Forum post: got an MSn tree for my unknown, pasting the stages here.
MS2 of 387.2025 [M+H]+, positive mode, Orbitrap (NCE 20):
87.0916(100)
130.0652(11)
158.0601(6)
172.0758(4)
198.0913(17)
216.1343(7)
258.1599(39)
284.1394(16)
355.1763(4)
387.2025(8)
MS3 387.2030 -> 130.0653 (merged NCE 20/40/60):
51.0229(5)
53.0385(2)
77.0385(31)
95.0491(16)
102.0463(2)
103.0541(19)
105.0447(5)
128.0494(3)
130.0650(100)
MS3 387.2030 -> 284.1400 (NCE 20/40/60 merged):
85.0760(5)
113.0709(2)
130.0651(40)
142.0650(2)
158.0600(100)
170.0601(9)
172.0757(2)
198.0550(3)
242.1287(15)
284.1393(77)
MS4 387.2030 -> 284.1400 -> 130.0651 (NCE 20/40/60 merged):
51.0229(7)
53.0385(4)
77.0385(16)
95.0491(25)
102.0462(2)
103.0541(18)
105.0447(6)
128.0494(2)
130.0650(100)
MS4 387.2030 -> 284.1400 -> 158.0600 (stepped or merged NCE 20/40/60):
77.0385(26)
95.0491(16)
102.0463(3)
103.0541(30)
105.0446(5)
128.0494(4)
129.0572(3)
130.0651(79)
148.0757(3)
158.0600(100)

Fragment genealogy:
C20H27N4O4+ -(C11H19N3O4)-> C9H8N+
C20H27N4O4+ -(C4H9NO2)-> C16H18N3O2+ -(C7H10N2O2)-> C9H8N+
FORMULA: C20H26N4O4
SMILES: COC(=O)C(C)NC(=O)N1CCN(C(=O)CCc2c[nH]c3ccccc23)CC1
